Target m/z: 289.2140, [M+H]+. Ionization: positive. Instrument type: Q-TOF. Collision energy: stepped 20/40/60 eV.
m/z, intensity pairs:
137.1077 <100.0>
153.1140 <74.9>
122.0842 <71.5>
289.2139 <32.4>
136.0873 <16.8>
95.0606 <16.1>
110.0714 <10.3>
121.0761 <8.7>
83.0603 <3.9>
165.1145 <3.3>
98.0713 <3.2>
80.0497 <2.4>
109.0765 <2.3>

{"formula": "C15H24N6", "name": "N-[(3-tert-butyl-1H-pyrazol-4-yl)methyl]-2-methyl-5H,6H,7H,8H-[1,2,4]triazolo[1,5-a]pyridin-6-amine", "smiles": "Cc1nc2n(n1)CC(NCc1c[nH]nc1C(C)(C)C)CC2"}
